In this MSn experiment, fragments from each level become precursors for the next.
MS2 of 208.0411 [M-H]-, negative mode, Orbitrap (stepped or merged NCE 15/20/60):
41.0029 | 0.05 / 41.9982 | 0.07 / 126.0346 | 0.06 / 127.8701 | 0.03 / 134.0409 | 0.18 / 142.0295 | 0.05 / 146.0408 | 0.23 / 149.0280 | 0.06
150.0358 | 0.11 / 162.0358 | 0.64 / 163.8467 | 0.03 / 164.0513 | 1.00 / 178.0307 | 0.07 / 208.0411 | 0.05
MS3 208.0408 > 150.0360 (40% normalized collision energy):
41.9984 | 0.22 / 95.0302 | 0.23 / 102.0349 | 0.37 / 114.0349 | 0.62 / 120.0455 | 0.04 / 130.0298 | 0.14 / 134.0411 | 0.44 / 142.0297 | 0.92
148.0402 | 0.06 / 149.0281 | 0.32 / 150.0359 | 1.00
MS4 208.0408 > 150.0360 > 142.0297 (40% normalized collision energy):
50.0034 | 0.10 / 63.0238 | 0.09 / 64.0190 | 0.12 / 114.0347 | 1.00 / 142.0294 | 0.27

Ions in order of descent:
C10H7FNO3- -(C2H2O2)-> C8H5FNO-
Question: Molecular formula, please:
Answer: C10H8FNO3
Question: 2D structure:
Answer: O=C1CC(C(=O)O)c2ccc(F)cc2N1
